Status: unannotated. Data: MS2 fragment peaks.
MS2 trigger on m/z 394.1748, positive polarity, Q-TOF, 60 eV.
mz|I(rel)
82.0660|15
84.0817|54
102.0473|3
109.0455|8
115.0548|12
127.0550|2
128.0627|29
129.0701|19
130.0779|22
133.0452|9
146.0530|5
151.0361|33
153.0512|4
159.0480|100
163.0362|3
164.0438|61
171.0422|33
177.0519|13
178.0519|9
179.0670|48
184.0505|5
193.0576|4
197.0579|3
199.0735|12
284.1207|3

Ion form [M+H]+; neutral M computed as 394.1748 - 1.0073 = 393.1675.
Taking C20H22F3N3O2 from the 101 candidates at 10 ppm (+2.8 ppm error, RDBE 10).
Here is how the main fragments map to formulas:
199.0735 C11H10F3+, loss of C9H13N3O2
179.0670 C11H9F2+, loss of C9H14FN3O2
178.0519 C12H6N2+, loss of C8H17F3NO2
171.0422 C9H6F3+, loss of C11H17N3O2
129.0701 C10H9+, loss of C10H14F3N3O2
84.0817 C5H10N+, loss of C15H13F3N2O2
82.0660 C5H8N+, loss of C15H15F3N2O2
Portions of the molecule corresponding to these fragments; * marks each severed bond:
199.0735 *C1(c2cccc(C(F)(F)F)c2)CCC1
129.0701 *c1cccc(C2(*)CCC2)c1
84.0817 *N1CCC(*)(C)C1
82.0660 *N1CCC(*)(C)C1
Conclusion: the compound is CC(=O)N1CCC(C)(c2nc(C3(c4cccc(C(F)(F)F)c4)CCC3)no2)C1, formula C20H22F3N3O2.
